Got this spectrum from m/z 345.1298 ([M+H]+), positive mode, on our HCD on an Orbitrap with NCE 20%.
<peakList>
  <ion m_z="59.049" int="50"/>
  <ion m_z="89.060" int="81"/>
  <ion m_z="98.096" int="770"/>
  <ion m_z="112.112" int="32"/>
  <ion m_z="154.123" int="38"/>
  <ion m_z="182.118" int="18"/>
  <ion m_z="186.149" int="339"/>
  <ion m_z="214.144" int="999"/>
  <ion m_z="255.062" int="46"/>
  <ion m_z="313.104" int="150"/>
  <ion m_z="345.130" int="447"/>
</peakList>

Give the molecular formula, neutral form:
C15H24N2O3S2
Which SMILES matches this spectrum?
N1(C(=O)C(COC)OC)CCC(CSc2nc(C)cs2)CC1
